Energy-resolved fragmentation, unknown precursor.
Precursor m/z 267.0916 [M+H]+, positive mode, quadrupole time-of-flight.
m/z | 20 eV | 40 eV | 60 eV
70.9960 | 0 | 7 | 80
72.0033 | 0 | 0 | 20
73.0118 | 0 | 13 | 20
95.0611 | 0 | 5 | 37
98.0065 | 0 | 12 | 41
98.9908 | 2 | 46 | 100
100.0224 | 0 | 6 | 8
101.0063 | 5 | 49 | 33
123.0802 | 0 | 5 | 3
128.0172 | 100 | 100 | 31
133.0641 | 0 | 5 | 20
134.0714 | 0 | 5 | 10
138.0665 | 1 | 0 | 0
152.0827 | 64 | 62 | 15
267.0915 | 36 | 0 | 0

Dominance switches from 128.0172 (C5H6NOS+) to 98.9908 (C4H3OS+) across the collision energy range.
1. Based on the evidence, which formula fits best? C11H14N4O2S
2. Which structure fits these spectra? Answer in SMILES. COc1nscc1CN(C)c1nccc(CO)n1
